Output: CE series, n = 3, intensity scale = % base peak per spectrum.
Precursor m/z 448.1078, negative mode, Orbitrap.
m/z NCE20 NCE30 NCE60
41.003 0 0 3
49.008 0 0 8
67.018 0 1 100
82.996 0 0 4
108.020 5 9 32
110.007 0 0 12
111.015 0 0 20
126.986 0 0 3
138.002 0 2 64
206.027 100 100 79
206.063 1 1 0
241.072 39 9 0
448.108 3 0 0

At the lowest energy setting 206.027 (C10H8NO2S-) is the base peak; at the highest, 67.018 (C4H3O-) is.
{"adduct": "[M-H]-", "formula": "C22H19N5O4S", "smiles": "c1ccccc1C(NC(=O)c1sc(NC(=O)c2ccco2)cc1C)C(=O)Nc1cn[nH]c1"}
